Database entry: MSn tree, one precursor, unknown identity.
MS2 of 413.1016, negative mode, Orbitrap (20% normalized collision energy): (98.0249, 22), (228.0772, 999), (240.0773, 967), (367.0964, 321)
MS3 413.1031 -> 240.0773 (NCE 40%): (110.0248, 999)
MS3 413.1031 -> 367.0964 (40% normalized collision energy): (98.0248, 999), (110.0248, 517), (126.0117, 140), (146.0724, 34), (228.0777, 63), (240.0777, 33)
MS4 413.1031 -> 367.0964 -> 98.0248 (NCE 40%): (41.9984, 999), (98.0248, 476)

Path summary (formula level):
C20H18ClN4O4- -(C7H8ClNO2)-> C13H10N3O2-
C20H18ClN4O4- -(CH2O2)-> C19H16ClN4O2- -(C15H12ClN3)-> C4H4NO2-
{"adduct": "[M+HCOO]-", "formula": "C19H17ClN4O2", "smiles": "O=C(NCc1nc2ccccc2[nH]1)C1CC(=O)N(c2ccc(Cl)cc2)C1"}
